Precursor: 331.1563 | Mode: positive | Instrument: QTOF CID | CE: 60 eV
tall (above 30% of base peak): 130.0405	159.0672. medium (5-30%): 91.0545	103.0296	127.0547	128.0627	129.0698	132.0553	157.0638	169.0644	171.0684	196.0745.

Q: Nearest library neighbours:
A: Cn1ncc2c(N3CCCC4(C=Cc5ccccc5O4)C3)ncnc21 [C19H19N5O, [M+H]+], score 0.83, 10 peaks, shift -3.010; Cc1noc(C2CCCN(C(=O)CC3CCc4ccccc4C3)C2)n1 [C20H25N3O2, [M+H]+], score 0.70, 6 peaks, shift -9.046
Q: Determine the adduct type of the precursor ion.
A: [M+H]+
Q: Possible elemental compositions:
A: C14H28F2O2S2 (-2.6 ppm), C20H18N4O (+2.9 ppm), C16H23FO6 (+3.5 ppm), C14H20F2N4O3 (-4.0 ppm), C14H23ClN4O3 (+9.6 ppm); 48 CHNOPSFCl formulas within 10 ppm
Q: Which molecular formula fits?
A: C20H18N4O
Q: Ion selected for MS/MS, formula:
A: C20H19N4O+
Q: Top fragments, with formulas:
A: 171.0684 C9H7N4+; 159.0672 C8H7N4+; 157.0638 C11H9O+; 132.0553 C7H6N3+; 130.0405 C7H4N3+; 129.0698 C10H9+; 128.0627 C10H8+; 127.0547 C10H7+
Q: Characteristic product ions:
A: 91.0545 = benzyl/tropylium
Q: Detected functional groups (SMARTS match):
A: benzene ring; pyridine; piperidine
Q: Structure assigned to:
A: 1'-{pyrido[2,3-b]pyrazin-6-yl}spiro[chromene-2,3'-piperidine]
Q: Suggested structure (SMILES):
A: C1=CC2(CCCN(c3ccc4nccnc4n3)C2)Oc2ccccc21
